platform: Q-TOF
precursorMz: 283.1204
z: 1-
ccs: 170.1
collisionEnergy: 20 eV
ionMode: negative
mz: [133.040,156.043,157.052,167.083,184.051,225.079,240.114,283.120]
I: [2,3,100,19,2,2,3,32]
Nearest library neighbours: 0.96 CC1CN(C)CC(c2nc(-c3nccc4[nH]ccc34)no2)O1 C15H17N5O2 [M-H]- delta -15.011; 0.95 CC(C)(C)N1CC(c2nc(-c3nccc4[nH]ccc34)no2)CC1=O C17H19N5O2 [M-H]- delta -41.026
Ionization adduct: [M-H]-
Formula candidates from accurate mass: C15H16N4O2 (+1.2 ppm), C12H20ClF3N2 (+3.4 ppm), C14H20O6 (+5.9 ppm); 26 CHNOPSFCl formulas within 10 ppm
Identify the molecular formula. C15H16N4O2
Main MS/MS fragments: 167.083 C8H11N2O2-, 157.052 C8H5N4-
Substance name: 5-(5,5-dimethyloxolan-2-yl)-3-{1H-pyrrolo[3,2-c]pyridin-4-yl}-1,2,4-oxadiazole
Which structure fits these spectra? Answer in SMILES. CC1(C)CCC(c2nc(-c3nccc4[nH]ccc34)no2)O1
